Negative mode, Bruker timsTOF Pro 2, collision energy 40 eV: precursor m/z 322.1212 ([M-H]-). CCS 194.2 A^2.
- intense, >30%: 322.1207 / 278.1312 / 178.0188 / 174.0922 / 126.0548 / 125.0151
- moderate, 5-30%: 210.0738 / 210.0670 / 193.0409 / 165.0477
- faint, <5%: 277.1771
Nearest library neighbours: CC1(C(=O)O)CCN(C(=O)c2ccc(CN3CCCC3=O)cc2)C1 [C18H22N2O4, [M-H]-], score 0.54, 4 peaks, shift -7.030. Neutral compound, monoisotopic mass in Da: 323.1288. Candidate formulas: C17H22ClNO3 (-1.1 ppm), C12H23Cl2N5O (+1.6 ppm), C10H19ClFN7O2 (+3.7 ppm), C16H19F2N3S (+5.3 ppm); 40 CHNOPSFCl formulas within 10 ppm. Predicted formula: C17H22ClNO3. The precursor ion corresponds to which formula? C17H21ClNO3-. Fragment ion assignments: 278.1312 C16H21ClNO-, 178.0188 C10H7ClO-, 174.0922 C11H12NO-, 126.0548 C6H8NO2-, 125.0151 C7H6Cl-. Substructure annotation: carboxylic acid; amide; benzene ring; piperidine; aryl chloride. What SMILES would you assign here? CC(C)(Cc1cccc(Cl)c1)C(=O)N1CCC(C(=O)O)CC1.
